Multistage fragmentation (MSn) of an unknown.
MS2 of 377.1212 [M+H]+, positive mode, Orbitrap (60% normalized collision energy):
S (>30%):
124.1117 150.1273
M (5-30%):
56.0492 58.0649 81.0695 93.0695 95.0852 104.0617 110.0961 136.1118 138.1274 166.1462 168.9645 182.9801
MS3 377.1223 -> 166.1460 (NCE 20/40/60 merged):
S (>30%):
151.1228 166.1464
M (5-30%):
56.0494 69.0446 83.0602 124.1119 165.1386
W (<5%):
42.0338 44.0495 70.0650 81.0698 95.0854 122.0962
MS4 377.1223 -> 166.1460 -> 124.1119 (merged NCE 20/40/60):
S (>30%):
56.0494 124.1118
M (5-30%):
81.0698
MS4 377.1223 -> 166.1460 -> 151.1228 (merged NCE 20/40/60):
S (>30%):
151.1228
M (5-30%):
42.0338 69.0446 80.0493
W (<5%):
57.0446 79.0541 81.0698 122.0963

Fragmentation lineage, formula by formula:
C19H26BrN2O+ -(C9H8BrO)-> C10H18N2+ -(C2H4N)-> C8H14N+
C19H26BrN2O+ -(C9H8BrO)-> C10H18N2+ -(CH3)-> C9H15N2+
1. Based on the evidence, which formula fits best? C19H25BrN2O
2. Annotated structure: O=C(CCc1ccccc1Br)N1CC(N2CC3CCCC3C2)C1
